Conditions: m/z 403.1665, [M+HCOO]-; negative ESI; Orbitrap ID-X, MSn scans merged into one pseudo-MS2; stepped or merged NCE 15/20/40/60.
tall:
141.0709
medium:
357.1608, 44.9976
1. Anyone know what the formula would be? C23H22N2O2
2. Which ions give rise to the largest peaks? 357.1608 C23H21N2O2-, 141.0709 C11H9-
3. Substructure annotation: amide; lactam; benzene ring
4. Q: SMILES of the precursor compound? O=C(Cc1cccc2ccccc12)Nc1cccc(N2CCCCC2=O)c1
